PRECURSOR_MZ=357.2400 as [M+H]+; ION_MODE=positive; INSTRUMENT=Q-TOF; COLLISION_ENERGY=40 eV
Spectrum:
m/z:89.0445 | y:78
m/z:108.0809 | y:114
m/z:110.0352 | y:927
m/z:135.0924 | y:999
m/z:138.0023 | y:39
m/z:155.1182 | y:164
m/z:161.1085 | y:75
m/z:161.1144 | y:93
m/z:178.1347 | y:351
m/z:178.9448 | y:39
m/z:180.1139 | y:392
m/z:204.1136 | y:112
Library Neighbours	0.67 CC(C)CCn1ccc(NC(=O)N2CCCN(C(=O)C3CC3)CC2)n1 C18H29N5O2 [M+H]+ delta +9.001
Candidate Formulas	C19H28N6O (+0.7 ppm), C15H33FN2O6 (+1.3 ppm), C24H30F2 (+3.3 ppm); 28 CHNOPSFCl formulas within 10 ppm
Formula	C19H28N6O
Fragments	180.1139 C9H14N3O+; 135.0924 C8H11N2+; 110.0352 C4H4N3O+
Smiles	Cc1ccnc(N2CCN(C(=O)Nc3ccn(CC(C)(C)C)n3)CC2)c1
